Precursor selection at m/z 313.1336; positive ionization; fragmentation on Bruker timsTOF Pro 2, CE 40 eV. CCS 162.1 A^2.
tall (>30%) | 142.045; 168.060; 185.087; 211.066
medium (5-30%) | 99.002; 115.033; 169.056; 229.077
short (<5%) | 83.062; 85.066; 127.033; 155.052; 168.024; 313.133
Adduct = [M+H]+
Formula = C13H20N4O3S
Smiles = Cc1nnc(N2CCN(C(=O)OCC3CCCO3)CC2)s1
Name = (oxolan-2-yl)methyl 4-(5-methyl-1,3,4-thiadiazol-2-yl)piperazine-1-carboxylate
